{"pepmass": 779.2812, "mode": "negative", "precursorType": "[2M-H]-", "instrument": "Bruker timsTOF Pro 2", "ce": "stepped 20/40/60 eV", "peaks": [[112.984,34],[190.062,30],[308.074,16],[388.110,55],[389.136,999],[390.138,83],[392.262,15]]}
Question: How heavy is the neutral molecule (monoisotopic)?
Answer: 390.1440
Question: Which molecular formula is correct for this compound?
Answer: C20H18N6O3
Question: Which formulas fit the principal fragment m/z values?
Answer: 389.136 C20H17N6O3-, 190.062 C9H8N3O2-
Question: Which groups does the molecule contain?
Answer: amide; benzene ring; pyridine; imidazole; pyrimidine
Question: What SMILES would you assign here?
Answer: Cn1ccnc1-c1cccc(NC(=O)c2cnc3c(c2)c(=O)n(C)c(=O)n3C)c1
